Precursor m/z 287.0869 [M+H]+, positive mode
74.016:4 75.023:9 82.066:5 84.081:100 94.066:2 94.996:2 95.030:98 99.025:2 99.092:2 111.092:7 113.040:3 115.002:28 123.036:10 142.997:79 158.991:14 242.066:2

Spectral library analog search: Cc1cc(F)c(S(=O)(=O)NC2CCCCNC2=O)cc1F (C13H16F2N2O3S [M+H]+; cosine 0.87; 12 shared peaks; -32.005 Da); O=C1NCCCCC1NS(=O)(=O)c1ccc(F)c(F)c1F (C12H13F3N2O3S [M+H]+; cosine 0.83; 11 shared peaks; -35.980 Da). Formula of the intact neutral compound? C12H15FN2O3S. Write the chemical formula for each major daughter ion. 158.991 C6H4FO2S+; 142.997 C6H4FOS+; 115.002 C5H4FS+; 111.092 C6H11N2+; 95.030 C6H4F+; 84.081 C5H10N+; 82.066 C5H8N+; 75.023 C6H3+. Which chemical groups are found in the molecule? lactam; sulfonamide; benzene ring; aryl fluoride. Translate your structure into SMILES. O=C1NCCCCC1NS(=O)(=O)c1ccc(F)cc1. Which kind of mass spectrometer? Bruker timsTOF Pro 2. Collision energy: 40 eV. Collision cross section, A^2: 161.3.
